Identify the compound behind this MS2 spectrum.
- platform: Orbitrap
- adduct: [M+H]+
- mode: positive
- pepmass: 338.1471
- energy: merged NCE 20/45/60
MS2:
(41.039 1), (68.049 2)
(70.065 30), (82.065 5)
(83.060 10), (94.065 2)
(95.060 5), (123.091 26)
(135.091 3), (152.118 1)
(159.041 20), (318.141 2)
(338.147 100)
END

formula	C17H18F3N3O
smiles	Cc1nccn1CC1CN(C(=O)Cc2cccc(C(F)(F)F)c2)C1
